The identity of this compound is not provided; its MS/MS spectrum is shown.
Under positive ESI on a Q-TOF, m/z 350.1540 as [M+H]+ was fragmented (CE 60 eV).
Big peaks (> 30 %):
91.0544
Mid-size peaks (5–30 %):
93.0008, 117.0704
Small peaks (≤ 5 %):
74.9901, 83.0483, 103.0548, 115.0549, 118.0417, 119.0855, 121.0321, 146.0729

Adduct [M+H]+ -> M = 350.1540 - 1.0073 = 349.1467 Da
formula_candidates=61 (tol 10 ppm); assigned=C17H23N3O3S; error=+2.0 ppm; rdbe=8
Subformula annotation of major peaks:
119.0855 C9H11+, loss of C8H13N3O3S
117.0704 C9H9+, loss of C8H15N3O3S
93.0008 C2H5O2S+, loss of C15H19N3O
91.0544 C7H7+, loss of C10H17N3O3S; benzyl/tropylium
74.9901 C2H3OS+, loss of C15H21N3O2
The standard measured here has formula C17H23N3O3S and structure CCC(C(=O)Nc1cnn(CCS(=O)(=O)CC)c1)c1ccccc1.
